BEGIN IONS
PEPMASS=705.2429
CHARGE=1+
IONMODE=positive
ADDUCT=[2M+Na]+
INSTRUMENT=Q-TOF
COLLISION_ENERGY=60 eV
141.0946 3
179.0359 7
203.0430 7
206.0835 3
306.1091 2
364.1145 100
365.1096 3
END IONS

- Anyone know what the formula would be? C19H19NO5
- Precursor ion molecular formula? C38H38N2NaO10+
- Proposed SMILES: O=C(O)COc1cccc(C(=O)N2CCC(Oc3ccccc3)C2)c1
